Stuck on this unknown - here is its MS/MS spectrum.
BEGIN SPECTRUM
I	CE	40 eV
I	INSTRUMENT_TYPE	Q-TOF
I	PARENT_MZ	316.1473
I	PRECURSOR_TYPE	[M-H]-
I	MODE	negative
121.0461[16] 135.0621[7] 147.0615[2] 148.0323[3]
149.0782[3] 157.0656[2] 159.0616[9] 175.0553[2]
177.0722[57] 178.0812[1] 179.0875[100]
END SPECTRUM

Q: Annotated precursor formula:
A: C17H19FN3O2-
Q: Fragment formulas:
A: 179.0875 C11H12FO-; 177.0722 C11H10FO-; 159.0616 C11H8F-; 135.0621 C9H8F-; 121.0461 C8H6F-
Q: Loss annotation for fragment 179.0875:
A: C6H7N3O
Q: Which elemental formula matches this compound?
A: C17H20FN3O2
Q: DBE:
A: 9
Q: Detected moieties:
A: amide, benzene ring, pyrazole, aryl fluoride
Q: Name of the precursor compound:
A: N-(1-ethyl-1H-pyrazol-4-yl)-4-(3-fluorophenyl)oxane-4-carboxamide
Q: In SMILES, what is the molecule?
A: CCn1cc(NC(=O)C2(c3cccc(F)c3)CCOCC2)cn1
